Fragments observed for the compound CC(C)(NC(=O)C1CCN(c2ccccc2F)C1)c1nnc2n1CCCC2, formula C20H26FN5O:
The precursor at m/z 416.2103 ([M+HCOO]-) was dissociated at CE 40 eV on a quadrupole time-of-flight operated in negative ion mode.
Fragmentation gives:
(370.2053,100%) | (247.1564,10%) | (247.1254,86%) | (206.0991,4%) | (178.0676,4%) | (136.0770,2%) | (124.0763,4%) | (122.0724,27%)
(110.0409,4%)
Ion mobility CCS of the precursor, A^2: 200.0
